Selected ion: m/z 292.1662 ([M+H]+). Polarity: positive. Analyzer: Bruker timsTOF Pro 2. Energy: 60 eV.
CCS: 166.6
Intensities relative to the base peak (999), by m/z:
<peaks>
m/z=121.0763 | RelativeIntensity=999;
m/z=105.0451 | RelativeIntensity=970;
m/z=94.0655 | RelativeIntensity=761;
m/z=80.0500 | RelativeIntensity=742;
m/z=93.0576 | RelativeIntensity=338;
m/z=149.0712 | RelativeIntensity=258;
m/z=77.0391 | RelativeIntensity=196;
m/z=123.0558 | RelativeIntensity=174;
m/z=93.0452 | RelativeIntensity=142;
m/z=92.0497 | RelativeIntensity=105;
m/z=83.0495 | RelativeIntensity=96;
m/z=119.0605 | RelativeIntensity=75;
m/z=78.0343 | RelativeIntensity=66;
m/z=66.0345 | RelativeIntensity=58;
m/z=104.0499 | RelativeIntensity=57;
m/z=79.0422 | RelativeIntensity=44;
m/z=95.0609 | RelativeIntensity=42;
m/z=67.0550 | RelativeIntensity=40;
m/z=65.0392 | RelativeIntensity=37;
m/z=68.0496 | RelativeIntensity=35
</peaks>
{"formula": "C15H21N3O3", "smiles": "Cn1ncc(C(=O)N2CCOC3(CCOC3)C2)c1C1CC1"}
